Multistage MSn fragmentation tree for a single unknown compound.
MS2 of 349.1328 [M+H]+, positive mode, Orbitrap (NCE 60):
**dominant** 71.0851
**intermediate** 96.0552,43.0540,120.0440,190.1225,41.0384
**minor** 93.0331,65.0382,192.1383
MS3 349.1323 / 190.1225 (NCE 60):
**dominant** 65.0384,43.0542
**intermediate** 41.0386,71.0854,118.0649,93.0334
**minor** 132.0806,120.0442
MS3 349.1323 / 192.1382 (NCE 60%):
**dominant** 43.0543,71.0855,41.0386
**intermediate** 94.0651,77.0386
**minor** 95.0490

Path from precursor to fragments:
C16H21N4O3S+, minus C4H5N3O2S gives C12H16NO+
C16H21N4O3S+, minus C4H3N3O2S gives C12H18NO+
What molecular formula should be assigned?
C16H20N4O3S
Report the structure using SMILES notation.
CCC(C)(C)C(=O)Nc1ccc(S(=O)(=O)Nc2ncccn2)cc1
What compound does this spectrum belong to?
2,2-dimethyl-N-[4-(pyrimidin-2-ylsulfamoyl)phenyl]butanamide
